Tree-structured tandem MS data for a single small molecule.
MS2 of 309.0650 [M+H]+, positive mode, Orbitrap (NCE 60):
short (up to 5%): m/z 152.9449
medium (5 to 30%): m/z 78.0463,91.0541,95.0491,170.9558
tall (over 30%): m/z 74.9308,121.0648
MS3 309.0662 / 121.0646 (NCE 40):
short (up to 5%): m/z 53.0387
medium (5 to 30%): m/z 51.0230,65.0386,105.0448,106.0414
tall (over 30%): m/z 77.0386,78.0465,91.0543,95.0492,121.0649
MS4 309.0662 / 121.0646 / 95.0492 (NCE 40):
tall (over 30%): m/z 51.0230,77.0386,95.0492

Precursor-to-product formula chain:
C12H13N4O4S+, minus C4H4N4O3S gives C8H9O+, minus C2H2 gives C6H7O+
1. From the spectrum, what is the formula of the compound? C12H12N4O4S
2. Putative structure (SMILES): n1cc([N+](=O)[O-])sc1NC(=O)NCc1ccc(OC)cc1
3. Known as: AR-A014418
